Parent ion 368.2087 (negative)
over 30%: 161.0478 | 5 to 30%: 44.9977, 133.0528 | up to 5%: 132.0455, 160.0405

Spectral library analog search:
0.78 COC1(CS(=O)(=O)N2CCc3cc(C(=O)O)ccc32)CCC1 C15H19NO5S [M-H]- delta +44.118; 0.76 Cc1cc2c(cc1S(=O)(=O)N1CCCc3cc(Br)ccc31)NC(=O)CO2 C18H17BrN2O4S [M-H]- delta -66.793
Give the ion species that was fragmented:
[M-H]-
Theoretical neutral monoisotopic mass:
369.2165
So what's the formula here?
C20H27N5O2
Compound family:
Quinolones and derivatives
Can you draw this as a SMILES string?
O=C1CCc2cc(OCCCCc3nnnn3C3CCCCC3)ccc2N1
Best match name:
cilostazol
MS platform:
Orbitrap ID-X
Which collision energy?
NCE 60%
